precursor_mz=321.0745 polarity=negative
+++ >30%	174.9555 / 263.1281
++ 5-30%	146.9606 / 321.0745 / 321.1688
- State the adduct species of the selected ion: [M+Cl]-
- Calc. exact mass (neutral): 286.1053
- Candidate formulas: C11H20F2O4S (+0.2 ppm), C13H18O7 (-0.5 ppm), C7H19FN6OS2 (+1.8 ppm), C14H19FO3S (+4.2 ppm); 19 CHNOPSFCl formulas within 5 ppm
- Which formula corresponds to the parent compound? C13H18O7
- MS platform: Orbitrap ID-X
- Energy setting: 20% (normalized)
